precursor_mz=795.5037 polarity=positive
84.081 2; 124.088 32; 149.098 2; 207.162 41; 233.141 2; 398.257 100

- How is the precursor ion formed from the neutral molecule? [2M+H]+
- Neutral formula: C22H31N5O2
- Annotate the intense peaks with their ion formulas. 398.257 C22H32N5O2+, 207.162 C11H19N4+, 124.088 C6H10N3+
- What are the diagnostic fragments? 84.081 = tetrahydropyridinium (piperidine type)
- Output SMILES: CCOc1cc(C)ccc1CNC(=O)N1CCCCC1c1nnc2n1CCCC2
- MS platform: Bruker timsTOF Pro 2
- CE: 20/40/60 eV combined
- CCS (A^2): 280.1
